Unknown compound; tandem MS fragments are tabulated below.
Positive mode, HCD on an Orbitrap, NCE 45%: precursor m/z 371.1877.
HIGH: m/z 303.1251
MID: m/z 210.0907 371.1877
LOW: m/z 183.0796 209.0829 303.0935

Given [M+H]+, one obtains M = 371.1877 - 1.0073 = 370.1804 Da.
32 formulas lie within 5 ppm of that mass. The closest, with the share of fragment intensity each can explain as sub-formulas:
C20H23FN4O2 -0.2 ppm, 99%
C17H27ClF4N2 +1.4 ppm, 99%
C21H27N2O2P -1.6 ppm, 99%
C22H27ClN2O -2.1 ppm, 99%
C23H22N4O +2.9 ppm, 99%
Fragment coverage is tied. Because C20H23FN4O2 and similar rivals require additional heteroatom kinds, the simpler C23H22N4O is chosen (+2.9 ppm; RDBE 15).
Explained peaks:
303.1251 C18H15N4O+, loss of C5H8
209.0829 C12H9N4+, loss of C11H14O
Give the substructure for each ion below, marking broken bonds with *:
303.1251 *n1cc(-c2ccc(Oc3ccccc3)cc2)c2c(N)ncnc21
209.0829 *c1ccc(-c2cn(*)c3ncnc(N)c23)cc1
With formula C23H22N4O, the structure that explains the spectrum is Nc1ncnc2c1c(-c1ccc(Oc3ccccc3)cc1)cn2C1CCCC1.
